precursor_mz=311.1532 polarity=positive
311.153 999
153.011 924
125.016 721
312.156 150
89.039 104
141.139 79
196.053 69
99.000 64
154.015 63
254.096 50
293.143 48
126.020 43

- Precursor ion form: [M+H]+
- Neutral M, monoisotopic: 310.1448
- Formula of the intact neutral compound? C16H23ClN2O2
- Main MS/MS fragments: 196.053 C10H11ClNO+, 153.011 C8H6ClO+, 141.139 C8H17N2+, 125.016 C7H6Cl+, 89.039 C7H5+
- What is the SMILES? Cc1cc(Cl)cc(C(=O)N2CCN(CC(C)O)CC2C)c1
- Substance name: 1-[4-(3-chloro-5-methylbenzoyl)-3-methylpiperazin-1-yl]propan-2-ol
- Instrument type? Bruker timsTOF Pro 2
- Energy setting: 20/40/60 eV combined
- CCS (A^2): 179.9
